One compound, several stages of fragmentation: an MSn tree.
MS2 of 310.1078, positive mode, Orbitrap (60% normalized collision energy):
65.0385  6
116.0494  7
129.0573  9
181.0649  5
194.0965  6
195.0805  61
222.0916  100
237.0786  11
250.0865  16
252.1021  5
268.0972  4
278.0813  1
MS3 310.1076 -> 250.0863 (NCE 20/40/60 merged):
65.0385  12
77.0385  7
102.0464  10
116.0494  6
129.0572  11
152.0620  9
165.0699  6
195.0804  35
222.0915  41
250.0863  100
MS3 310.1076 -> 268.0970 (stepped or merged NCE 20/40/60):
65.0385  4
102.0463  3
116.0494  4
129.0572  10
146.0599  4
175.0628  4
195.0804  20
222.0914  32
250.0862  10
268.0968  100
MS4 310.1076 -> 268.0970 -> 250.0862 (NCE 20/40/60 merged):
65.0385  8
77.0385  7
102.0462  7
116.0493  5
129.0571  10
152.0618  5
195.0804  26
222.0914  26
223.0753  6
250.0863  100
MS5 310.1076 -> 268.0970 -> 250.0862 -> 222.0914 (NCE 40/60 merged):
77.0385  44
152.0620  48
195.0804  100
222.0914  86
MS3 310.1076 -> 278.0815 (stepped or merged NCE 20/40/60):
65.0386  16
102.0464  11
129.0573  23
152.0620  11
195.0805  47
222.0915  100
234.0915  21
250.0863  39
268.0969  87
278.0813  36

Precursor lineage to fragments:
C18H16NO4+ -(C2H4O2)-> C16H12NO2+
C18H16NO4+ -(C2H2O)-> C16H14NO3+ -(H2O)-> C16H12NO2+ -(CO)-> C15H12NO+
C18H16NO4+ -(CH4O)-> C17H12NO3+
Which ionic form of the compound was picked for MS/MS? [M+H]+. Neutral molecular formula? C18H15NO4. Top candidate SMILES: COC(=O)c1nc(C)c2cc(Oc3ccccc3)ccc2c1O.
